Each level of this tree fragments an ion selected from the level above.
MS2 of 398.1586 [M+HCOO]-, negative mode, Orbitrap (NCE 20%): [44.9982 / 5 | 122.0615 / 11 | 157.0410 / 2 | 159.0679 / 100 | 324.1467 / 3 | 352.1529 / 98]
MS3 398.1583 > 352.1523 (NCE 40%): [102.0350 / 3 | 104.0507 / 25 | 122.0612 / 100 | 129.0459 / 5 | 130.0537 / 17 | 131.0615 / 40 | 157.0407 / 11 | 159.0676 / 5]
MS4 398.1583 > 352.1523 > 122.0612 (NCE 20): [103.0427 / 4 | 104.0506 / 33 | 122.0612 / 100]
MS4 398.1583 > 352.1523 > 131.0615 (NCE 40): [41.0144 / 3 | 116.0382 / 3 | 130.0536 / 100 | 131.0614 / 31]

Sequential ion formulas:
C18H20N7O4- -(CH2O2)-> C17H18N7O2- -(C10H10N6O)-> C7H8NO-
C18H20N7O4- -(CH2O2)-> C17H18N7O2- -(C9H11N5O2)-> C8H7N2-
{"formula": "C17H19N7O2", "smiles": "O=C(Cc1ccc(-n2cnnn2)cc1)Nc1cnn(CC2CCCO2)c1"}
